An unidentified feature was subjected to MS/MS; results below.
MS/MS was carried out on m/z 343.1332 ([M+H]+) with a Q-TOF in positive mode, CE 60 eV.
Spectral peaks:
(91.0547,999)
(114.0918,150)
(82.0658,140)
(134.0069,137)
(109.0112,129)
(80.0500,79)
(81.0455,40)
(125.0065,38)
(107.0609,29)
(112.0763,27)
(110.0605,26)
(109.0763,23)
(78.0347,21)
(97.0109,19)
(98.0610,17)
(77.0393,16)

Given [M+H]+, one obtains M = 343.1332 - 1.0073 = 342.1259 Da.
Elemental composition C15H22N2O5S (+2.9 ppm, RDBE 6), picked from 73 formulas within 10 ppm.
Observed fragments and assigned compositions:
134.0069 C7H4NS+, loss of C8H19NO5
125.0065 C6H5OS+, loss of C9H18N2O4
114.0918 C6H12NO+, loss of C9H11NO4S
109.0112 C6H5S+, loss of C9H18N2O5
91.0547 C7H7+, loss of C8H16N2O5S; benzyl/tropylium
82.0658 C5H8N+, loss of C10H15NO5S
81.0455 C4H5N2+, loss of C11H18O5S
80.0500 C5H6N+, loss of C10H17NO5S
Possible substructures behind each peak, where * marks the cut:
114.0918 *N1CCCC1(*)COC
91.0547 *Cc1ccccc1*
Best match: COCc1ccccc1S(=O)(=O)N1CCCC1(COC)C(N)=O [C15H22N2O5S]
